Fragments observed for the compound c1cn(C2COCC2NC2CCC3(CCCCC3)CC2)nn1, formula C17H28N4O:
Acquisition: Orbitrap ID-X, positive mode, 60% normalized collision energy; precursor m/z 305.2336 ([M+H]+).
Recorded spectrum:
m/z, Relative, Ion
55.0542, 37, C4H7+
56.0494, 70, C3H6N+
58.0287, 52, C2H4NO+
58.0650, 7, C3H8N+
67.0541, 58, C5H7+
68.0494, 16, C4H6N+
69.0334, 13, C4H5O+
69.0697, 14, C5H9+
70.0399, 9, C2H4N3+
79.0541, 6, C6H7+
81.0698, 37, C6H9+
83.0854, 12, C6H11+
86.0599, 58, C4H8NO+
93.0698, 6, C7H9+
95.0854, 100, C7H11+
97.0759, 6, 
109.1011, 15, C8H13+
126.0787, 14, 
127.0865, 30, 
155.0927, 5, C6H11N4O+
